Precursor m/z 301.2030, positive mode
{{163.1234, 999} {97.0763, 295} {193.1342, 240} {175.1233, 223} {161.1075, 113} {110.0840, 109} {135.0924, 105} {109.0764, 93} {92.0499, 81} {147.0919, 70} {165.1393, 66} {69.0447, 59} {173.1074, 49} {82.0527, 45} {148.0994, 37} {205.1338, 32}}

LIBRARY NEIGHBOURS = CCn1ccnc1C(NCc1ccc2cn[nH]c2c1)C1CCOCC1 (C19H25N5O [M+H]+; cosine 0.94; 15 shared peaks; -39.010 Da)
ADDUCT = [M+H]+
CANDIDATE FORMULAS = C17H24N4O (+2.4 ppm), C16H29ClN2O (-3.7 ppm), C14H28N4OS (-8.9 ppm); 11 CHNOPSFCl formulas within 10 ppm
FORMULA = C17H24N4O
FRAGMENTS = 193.1342 C11H17N2O+; 175.1233 C11H15N2+; 163.1234 C10H15N2+; 161.1075 C10H13N2+; 97.0763 C5H9N2+
SMILES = CCn1ccnc1C(NCc1cccnc1)C1CCOCC1
INSTRUMENT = Bruker timsTOF Pro 2
COLLISION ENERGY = 40 eV
CCS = 169.0
